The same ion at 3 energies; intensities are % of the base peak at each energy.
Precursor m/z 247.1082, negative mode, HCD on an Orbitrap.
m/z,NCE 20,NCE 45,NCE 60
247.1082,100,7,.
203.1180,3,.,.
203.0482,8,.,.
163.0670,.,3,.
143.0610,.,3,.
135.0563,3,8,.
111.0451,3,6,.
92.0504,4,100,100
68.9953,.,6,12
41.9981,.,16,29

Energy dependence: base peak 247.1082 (C13H15N2O3-) at low CE -> 92.0504 (C6H6N-) at high CE.
Q: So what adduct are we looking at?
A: [M-H]-
Q: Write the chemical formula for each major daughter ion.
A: 92.0504 C6H6N-; 41.9981 CNO-
Q: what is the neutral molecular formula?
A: C13H16N2O3
Q: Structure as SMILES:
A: c1(C)ccc(C(=O)NC2CCC(C(=O)O)C2)cn1
